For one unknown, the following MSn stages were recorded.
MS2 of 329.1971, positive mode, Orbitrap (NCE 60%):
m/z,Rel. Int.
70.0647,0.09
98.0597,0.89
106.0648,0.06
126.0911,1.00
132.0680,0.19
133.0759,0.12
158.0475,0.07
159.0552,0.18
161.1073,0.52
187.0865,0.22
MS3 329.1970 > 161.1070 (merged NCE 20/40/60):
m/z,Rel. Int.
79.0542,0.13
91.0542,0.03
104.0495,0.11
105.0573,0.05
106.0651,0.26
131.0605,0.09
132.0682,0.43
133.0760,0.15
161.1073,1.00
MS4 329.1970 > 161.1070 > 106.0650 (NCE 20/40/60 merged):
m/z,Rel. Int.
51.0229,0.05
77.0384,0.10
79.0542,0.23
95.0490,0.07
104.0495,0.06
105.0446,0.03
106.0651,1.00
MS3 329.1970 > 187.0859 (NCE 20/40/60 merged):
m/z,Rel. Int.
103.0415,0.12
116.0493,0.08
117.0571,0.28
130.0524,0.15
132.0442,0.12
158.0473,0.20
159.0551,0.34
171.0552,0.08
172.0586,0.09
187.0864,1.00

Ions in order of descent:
C18H25N4O2+ -(C8H12N2O2)-> C10H13N2+ -(C3H5N)-> C7H8N+
C18H25N4O2+ -(C7H14N2O)-> C11H11N2O+
1. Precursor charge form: [M+H]+
2. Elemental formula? C18H24N4O2
3. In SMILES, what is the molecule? CCn1cc(NC(=O)NCCCN2CCCC2=O)c2ccccc21
